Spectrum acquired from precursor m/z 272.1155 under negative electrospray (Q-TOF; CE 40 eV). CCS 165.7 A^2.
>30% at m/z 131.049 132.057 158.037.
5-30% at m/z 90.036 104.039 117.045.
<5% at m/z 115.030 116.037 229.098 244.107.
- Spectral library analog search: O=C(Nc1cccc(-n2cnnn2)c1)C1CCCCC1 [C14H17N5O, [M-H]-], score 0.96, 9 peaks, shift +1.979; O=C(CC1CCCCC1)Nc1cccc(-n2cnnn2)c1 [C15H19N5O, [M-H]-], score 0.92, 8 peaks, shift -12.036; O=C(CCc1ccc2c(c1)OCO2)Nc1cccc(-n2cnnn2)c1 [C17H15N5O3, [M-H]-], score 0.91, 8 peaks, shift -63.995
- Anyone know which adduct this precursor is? [M-H]-
- Which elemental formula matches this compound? C13H15N5O2
- Determine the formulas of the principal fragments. 131.049 C9H7O-, 90.036 C6H4N-
- Which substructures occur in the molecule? amide, benzene ring
- Proper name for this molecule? N-[3-(1H-1,2,3,4-tetrazol-1-yl)phenyl]oxane-4-carboxamide
- Structure, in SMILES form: O=C(Nc1cccc(-n2cnnn2)c1)C1CCOCC1
